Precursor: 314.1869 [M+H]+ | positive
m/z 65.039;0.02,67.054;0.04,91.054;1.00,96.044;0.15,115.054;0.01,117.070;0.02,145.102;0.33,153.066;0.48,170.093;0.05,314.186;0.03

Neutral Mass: 313.1790
Formula: C18H23N3O2
Fragments: 170.093 C7H12N3O2+; 153.066 C7H9N2O2+; 145.102 C11H13+; 91.054 C7H7+; 67.054 C5H7+
Smiles: Cn1cc(CNC(c2ccccc2)C2CCC2)c(=O)n(C)c1=O
Instrument: Bruker timsTOF Pro 2
Collision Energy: 20/40/60 eV combined
Ccs: 175.7
